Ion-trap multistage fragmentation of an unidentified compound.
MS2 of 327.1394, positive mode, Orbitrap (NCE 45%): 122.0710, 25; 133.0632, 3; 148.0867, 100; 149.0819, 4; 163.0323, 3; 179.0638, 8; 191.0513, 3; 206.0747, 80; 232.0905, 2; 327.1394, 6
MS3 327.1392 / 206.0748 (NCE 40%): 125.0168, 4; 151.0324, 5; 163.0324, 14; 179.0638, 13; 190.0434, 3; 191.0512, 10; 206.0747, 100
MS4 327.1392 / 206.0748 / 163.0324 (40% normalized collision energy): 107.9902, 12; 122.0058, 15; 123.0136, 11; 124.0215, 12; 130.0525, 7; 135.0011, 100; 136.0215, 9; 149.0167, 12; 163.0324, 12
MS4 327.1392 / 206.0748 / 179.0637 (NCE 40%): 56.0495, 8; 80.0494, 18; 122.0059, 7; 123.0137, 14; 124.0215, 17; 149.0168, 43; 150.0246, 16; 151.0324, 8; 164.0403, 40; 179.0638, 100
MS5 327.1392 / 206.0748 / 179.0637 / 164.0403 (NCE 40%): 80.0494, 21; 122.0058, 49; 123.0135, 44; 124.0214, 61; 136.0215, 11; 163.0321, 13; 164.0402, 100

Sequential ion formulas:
C16H19N6S+, minus C6H7N3 gives C10H12N3S+, minus C2H5N gives C8H7N2S+
C16H19N6S+, minus C6H7N3 gives C10H12N3S+, minus CHN gives C9H11N2S+, minus CH3 gives C8H8N2S+
What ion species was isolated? [M+H]+. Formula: C16H18N6S. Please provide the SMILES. CCc1nc(N2CCN(c3ncccn3)CC2)c2ccsc2n1.
